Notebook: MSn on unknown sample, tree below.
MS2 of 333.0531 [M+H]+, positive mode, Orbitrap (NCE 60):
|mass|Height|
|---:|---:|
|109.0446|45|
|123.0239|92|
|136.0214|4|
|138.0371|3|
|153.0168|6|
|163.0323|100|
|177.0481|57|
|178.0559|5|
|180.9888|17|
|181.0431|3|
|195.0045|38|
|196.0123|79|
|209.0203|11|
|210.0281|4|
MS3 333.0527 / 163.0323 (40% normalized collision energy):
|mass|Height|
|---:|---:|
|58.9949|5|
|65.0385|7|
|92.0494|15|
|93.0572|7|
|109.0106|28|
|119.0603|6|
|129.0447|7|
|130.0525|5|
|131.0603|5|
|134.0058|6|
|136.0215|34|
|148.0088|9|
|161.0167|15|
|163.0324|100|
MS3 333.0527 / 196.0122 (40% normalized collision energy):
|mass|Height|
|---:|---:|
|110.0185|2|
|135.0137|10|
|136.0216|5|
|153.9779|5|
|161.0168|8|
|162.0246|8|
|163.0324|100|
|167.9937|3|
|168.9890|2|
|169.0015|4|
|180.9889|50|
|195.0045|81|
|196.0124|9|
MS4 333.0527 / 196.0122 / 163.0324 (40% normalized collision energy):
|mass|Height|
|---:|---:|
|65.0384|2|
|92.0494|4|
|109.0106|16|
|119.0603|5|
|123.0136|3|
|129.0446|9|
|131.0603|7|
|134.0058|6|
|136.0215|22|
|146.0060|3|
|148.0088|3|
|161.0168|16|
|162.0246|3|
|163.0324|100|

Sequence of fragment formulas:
C16H14FN2OS2+, minus C8H7FOS gives C8H7N2S+
C16H14FN2OS2+, minus C8H6FO gives C8H8N2S2+, minus HS gives C8H7N2S+
1. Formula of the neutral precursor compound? C16H13FN2OS2
2. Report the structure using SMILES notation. Cc1sc2ncnc(SCC(=O)c3ccccc3F)c2c1C
3. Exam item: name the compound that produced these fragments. 2-[(5,6-dimethylthieno[2,3-d]pyrimidin-4-yl)sulfanyl]-1-(2-fluorophenyl)ethanone
